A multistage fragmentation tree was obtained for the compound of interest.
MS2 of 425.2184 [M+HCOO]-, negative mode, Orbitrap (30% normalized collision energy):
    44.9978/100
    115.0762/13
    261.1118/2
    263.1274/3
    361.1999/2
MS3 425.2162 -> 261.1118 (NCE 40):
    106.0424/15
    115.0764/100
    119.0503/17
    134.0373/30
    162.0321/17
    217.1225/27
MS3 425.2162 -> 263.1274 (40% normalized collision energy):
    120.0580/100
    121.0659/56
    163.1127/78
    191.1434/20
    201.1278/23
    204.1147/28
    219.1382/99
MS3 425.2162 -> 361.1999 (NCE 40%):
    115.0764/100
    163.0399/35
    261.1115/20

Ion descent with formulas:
C22H33O8- -(C7H16O4)-> C15H17O4-
C22H33O8- -(C7H14O4)-> C15H19O4-
C22H33O8- -(CH4O3)-> C21H29O5-
Q: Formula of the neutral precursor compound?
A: C21H32O6
Q: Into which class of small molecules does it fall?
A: Organoheterocyclic compounds > Naphthofurans
Q: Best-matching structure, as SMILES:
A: CCCCCC(=O)OC1C=C2C(=O)OCC2(O)C2(C)CCC(O)C(C)(C)C12
